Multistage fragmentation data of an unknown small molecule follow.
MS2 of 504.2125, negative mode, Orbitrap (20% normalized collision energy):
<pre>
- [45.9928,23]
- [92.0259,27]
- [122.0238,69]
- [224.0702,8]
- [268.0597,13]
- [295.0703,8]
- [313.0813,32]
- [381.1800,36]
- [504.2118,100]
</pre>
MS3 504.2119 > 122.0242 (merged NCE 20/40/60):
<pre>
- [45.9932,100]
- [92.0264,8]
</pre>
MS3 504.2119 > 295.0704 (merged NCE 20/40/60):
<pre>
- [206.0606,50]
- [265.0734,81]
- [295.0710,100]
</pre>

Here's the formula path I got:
C28H30N3O6- -(C22H26N2O4)-> C6H4NO2-
C28H30N3O6- -(C12H19NO2)-> C16H11N2O4-
adduct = [M-H]-
formula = C28H31N3O6
name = Benidipine
smiles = COC(=O)C1=C(C)NC(C)=C(C(=O)OC2CCCN(Cc3ccccc3)C2)C1c1cccc([N+](=O)[O-])c1
